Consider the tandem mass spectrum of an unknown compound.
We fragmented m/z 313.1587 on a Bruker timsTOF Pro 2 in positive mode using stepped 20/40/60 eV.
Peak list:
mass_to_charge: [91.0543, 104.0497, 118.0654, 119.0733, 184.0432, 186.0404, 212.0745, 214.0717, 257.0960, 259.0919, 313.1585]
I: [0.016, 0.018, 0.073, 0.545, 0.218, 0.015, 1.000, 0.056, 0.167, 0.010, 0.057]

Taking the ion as [M+H]+, the neutral mass is 313.1587 - 1.0073 = 312.1514 Da.
Of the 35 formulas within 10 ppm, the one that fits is C15H24N2O3S (+2.1 ppm, RDBE 5).
MS2 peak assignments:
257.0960 C11H17N2O3S+, loss of butene (C4H8)
212.0745 C10H14NO2S+, loss of C5H11NO
184.0432 C8H10NO2S+, loss of C7H15NO
119.0733 C8H9N+, loss of C7H16NO3S
118.0654 C8H8N+, loss of C7H17NO3S
Likely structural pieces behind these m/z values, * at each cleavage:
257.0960 *NC(=O)CN(C)c1ccc(S(=O)(=O)CC)cc1
212.0745 *CN(C)c1ccc(S(=O)(=O)CC)cc1
119.0733 *CN(C)c1ccc(*)cc1
118.0654 *CN(C)c1ccc(*)cc1
We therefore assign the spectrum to CCS(=O)(=O)c1ccc(N(C)CC(=O)NC(C)(C)C)cc1, a compound of formula C15H24N2O3S.
